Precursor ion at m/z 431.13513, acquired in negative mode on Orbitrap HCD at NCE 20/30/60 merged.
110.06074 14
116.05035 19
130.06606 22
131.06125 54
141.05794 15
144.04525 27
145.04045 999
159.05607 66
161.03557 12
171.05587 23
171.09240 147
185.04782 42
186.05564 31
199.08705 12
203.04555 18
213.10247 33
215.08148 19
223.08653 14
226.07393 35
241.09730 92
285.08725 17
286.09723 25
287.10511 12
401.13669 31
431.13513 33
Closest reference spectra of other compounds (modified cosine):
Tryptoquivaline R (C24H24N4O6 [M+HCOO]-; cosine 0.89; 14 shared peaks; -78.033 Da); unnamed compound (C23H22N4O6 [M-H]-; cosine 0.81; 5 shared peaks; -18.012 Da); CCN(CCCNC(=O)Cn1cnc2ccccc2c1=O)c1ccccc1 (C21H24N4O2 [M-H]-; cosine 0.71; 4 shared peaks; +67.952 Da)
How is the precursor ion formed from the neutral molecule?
[M-H]-
If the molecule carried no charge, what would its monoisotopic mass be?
432.1434
Proposed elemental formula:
C23H20N4O5
Parent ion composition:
C23H19N4O5-
Which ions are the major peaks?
401.13669 C23H19N3O4-, 241.09730 C14H13N2O2-, 213.10247 C13H13N2O-, 186.05564 C11H8NO2-, 171.09240 C11H11N2-, 159.05607 C9H7N2O-, 145.04045 C8H5N2O-, 131.06125 C8H7N2-
Structural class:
Carboxylic acids and derivatives / Amino acids, peptides, and analogues
Identity:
Tryptoquivaline G
Write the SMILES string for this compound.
CC1(C)C(=O)N2c3ccccc3C3(CC(n4cnc5ccccc5c4=O)C(=O)O3)C2N1O
